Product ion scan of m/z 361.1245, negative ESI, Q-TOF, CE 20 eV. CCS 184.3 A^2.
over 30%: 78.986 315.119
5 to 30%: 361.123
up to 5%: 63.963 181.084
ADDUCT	[M+HCOO]-
CANDIDATE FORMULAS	C14H21FN2O3S (+1.9 ppm), C17H17F5 (+4.0 ppm), C14H21F5S (-6.7 ppm), C15H22FO4P (+7.3 ppm), C12H21ClN6S (+8.2 ppm); 51 CHNOPSFCl formulas within 10 ppm
FORMULA	C14H21FN2O3S
NEUTRAL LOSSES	CH2O2 (formic acid from the adduct) to 315.119
NAME	1-[(3-fluoro-4-methylphenyl)methyl]-3-(4-methanesulfonylbutan-2-yl)urea
SMILES	Cc1ccc(CNC(=O)NC(C)CCS(C)(=O)=O)cc1F
